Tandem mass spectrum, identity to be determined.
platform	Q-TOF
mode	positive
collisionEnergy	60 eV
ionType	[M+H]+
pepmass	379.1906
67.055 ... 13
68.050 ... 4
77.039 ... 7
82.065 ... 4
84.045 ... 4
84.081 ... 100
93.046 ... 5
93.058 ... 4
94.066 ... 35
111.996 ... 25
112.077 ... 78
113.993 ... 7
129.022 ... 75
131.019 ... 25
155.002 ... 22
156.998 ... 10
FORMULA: C19H27ClN4O2
NAME: N4-(5-chloropyridin-2-yl)-N1-[(1r,4r)-4-methylcyclohexyl]piperidine-1,4-dicarboxamide
SMILES: O=C(NC1CCC(C)CC1)N1CCC(C(=O)Nc2ccc(Cl)cn2)CC1
